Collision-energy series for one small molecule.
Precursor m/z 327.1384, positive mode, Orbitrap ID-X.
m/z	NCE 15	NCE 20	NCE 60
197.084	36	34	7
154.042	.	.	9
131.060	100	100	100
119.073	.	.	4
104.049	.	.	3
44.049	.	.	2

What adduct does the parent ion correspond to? [M+H]+. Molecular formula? C18H19ClN4. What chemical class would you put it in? Organoheterocyclic compounds > Diazinanes > Piperazines. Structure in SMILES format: Clc1ccc(N2CCN(Cc3c[nH]c4ncccc34)CC2)cc1.
